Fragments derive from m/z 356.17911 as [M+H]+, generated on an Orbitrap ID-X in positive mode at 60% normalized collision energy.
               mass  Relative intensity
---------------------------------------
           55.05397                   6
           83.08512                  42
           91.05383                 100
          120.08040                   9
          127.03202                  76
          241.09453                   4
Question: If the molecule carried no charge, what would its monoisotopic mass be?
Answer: 355.1718
Question: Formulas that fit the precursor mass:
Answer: C20H25N3OS (0.0 ppm), C17H23F2N3O3 (+3.1 ppm), C15H25F4N3S (+3.7 ppm), C15H20F3N7 (-3.9 ppm); 23 CHNOPSFCl formulas within 5 ppm
Question: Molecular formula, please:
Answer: C20H25N3OS
Question: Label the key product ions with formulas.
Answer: 127.03202 C5H7N2S+, 91.05383 C7H7+, 83.08512 C6H11+
Question: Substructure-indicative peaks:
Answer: 91.05383 = benzyl/tropylium
Question: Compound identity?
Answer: N-{5-BENZYL-4H,5H,6H,7H-[1,3]THIAZOLO[5,4-C]PYRIDIN-2-YL}CYCLOHEXANECARBOXAMIDE
Question: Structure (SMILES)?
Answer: O=C(Nc1nc2c(s1)CN(Cc1ccccc1)CC2)C1CCCCC1
